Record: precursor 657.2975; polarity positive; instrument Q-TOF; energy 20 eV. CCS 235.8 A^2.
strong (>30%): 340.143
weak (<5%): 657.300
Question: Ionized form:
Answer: [2M+Na]+
Question: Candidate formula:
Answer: C17H20FN3O2
Question: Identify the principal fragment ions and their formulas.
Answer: 340.143 C17H20FN3NaO2+
Question: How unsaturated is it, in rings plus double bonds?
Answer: 9
